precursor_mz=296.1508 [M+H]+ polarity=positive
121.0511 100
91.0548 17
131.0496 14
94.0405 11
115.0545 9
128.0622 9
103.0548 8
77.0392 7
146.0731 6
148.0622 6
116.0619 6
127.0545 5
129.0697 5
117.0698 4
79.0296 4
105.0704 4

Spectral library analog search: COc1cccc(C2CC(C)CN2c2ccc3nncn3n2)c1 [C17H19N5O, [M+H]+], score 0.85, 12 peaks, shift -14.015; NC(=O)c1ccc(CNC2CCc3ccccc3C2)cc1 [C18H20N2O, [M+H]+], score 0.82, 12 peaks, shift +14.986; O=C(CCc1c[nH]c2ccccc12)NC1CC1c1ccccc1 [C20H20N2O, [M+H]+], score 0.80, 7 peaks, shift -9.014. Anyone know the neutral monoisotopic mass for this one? 295.1433. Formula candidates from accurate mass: C16H17N5O (+0.7 ppm), C12H22FNO6 (+1.4 ppm), C11H17F4N5 (+5.1 ppm), C13H23F2NO2S (+6.0 ppm); 20 CHNOPSFCl formulas within 10 ppm. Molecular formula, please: C16H17N5O. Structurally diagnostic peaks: 91.0548 = benzyl/tropylium, 77.0392 = phenyl. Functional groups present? methoxy, benzene ring, pyrrolidine. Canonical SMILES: COc1ccc(C2CCCN2c2ccc3nncn3n2)cc1. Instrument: Bruker timsTOF Pro 2. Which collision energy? 60 eV. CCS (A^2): 172.7.
